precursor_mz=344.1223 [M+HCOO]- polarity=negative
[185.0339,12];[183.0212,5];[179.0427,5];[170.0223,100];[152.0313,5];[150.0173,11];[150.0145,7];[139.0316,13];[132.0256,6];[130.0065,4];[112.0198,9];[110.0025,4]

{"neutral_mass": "299.1245", "formula": "C14H16F3N3O", "precursor_ion": "C15H17F3N3O3-", "fragments": "185.0339 C8H4F3N2-; 170.0223 C8H3F3N-; 152.0313 C8H4F2N-; 132.0256 C8H3FN-; 112.0198 C8H2N-", "groups": "amide; aniline nitrogen; nitrile; benzene ring; trifluoromethyl", "smiles": "CC(C)(C)NC(=O)CNc1ccc(C#N)c(C(F)(F)F)c1", "instrument": "Bruker timsTOF Pro 2", "collision_energy": "60 eV", "ccs": "173.9"}
